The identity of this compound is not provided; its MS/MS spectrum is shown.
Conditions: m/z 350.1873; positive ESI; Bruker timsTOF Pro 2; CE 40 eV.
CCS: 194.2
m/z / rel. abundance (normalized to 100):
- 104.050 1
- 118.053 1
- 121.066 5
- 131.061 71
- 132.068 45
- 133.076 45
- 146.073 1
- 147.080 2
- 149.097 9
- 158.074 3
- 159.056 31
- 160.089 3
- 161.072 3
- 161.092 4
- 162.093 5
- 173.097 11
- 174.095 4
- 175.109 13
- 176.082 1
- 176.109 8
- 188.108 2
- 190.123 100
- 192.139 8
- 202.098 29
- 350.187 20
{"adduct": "[M+H]+", "formula": "C21H23N3O2", "groups": "amide, methoxy, benzene ring, pyridine", "smiles": "COc1ccc2c(c1)CC(C)N(C(=O)Cc1c[nH]c3ncccc13)C2C"}
